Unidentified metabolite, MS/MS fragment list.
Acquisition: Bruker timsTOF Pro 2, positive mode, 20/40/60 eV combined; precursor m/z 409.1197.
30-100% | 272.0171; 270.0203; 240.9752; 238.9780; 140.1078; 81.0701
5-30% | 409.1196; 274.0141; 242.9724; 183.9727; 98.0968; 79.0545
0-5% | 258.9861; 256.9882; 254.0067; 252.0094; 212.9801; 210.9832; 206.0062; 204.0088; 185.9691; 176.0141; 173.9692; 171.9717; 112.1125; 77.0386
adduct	[M+H]+
fragments	270.0203 C11H10Cl2N3O+, 252.0094 C11H8Cl2N3+, 238.9780 C10H5Cl2N2O+, 140.1078 C8H14NO+, 98.0968 C6H12N+, 81.0701 C6H9+, 79.0545 C6H7+
formula	C19H22Cl2N4O2
rdbe	10
groups	amide; benzene ring; imidazole; aryl chloride
smiles	CC(=O)NC1CCC(N(C)C(=O)c2cn(-c3ccc(Cl)c(Cl)c3)cn2)CC1
